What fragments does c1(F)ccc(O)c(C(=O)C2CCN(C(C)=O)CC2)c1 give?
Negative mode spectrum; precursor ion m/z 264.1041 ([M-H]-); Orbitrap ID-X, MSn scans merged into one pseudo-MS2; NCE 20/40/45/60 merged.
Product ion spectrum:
**Abundant** 111.025; 204.083; 222.093; 264.104
**Less abundant** 41.003; 58.029; 91.019; 110.017; 175.044; 188.052; 189.059; 205.067
